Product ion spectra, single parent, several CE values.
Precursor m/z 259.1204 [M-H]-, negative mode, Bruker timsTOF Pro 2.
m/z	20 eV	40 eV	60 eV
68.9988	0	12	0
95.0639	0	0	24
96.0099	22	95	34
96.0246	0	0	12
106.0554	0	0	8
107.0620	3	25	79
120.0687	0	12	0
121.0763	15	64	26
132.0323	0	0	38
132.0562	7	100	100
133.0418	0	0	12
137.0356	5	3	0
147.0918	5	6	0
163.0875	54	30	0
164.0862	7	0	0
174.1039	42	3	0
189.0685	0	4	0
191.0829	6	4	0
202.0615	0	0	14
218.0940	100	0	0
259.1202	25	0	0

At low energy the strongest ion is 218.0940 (C11H12N3O2-), but at high energy 132.0562 (C7H6N3-) outgrows it.
- Best-fit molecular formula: C13H16N4O2
- Structure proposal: Cc1cc(CNC(=O)c2cc(C3CC3)n(C)n2)on1
